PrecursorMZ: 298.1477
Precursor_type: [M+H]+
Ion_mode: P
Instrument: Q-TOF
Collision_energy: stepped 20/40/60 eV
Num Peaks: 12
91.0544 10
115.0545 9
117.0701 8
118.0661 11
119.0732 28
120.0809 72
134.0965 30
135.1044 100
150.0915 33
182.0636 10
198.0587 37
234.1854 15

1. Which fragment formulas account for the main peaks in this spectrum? 198.0587 C9H12NO2S+, 135.1044 C9H13N+, 120.0809 C8H10N+
2. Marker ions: 91.0544 = benzyl/tropylium
3. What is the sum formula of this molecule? C15H23NO3S
4. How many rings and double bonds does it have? 5
5. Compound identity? N-(2-ethyl-6-methylphenyl)-1-(oxan-2-yl)methanesulfonamide
6. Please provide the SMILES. CCc1cccc(C)c1NS(=O)(=O)CC1CCCCO1
